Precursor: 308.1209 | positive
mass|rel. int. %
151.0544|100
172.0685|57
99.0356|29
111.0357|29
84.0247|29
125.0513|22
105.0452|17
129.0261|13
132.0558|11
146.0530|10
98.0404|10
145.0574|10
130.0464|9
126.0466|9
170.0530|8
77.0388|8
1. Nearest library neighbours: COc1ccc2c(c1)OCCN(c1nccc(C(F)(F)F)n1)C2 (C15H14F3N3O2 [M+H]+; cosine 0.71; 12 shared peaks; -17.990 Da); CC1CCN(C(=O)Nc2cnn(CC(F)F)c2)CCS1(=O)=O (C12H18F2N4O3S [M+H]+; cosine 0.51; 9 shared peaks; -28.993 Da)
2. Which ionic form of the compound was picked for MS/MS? [M+H]+
3. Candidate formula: C15H15F2N3O2
4. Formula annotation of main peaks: 172.0685 C7H8F2N3+; 132.0558 C7H6N3+; 129.0261 C5H3F2N2+; 111.0357 C5H4FN2+; 105.0452 C6H5N2+
5. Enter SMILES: COc1ccc2c(c1)OCCN(c1nccc(C(F)F)n1)C2
6. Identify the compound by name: 4-[4-(difluoromethyl)pyrimidin-2-yl]-8-methoxy-2,3,4,5-tetrahydro-1,4-benzoxazepine
7. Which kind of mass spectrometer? Bruker timsTOF Pro 2
8. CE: 60 eV
9. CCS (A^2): 167.4
